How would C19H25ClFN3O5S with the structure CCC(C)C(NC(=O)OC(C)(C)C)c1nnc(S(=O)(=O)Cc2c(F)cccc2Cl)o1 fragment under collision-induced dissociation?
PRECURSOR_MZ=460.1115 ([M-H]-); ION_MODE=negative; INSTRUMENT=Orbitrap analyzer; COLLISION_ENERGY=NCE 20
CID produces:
|| Ion m/z || INTENSITY || ion ||
|| 254.1491 || 100 ||  ||
|| 41.9979 || 22 || CNO- ||
|| 180.0763 || 21 ||  ||
|| 109.0761 || 4 ||  ||
